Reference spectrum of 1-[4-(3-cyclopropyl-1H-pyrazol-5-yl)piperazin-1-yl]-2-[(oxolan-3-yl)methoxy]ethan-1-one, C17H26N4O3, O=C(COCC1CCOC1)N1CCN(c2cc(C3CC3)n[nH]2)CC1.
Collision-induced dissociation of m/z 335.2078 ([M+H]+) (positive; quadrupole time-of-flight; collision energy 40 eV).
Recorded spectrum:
Tall [30-100%]: 150.1034 [C8H12N3+], 190.1218, 191.1301 [C10H15N4+], 193.1454 [C10H17N4+], 205.1460 [C11H17N4+]. Medium [5-30%]: 136.0875 [C7H10N3+], 162.1031 [C9H12N3+], 251.1508 [C12H19N4O2+].
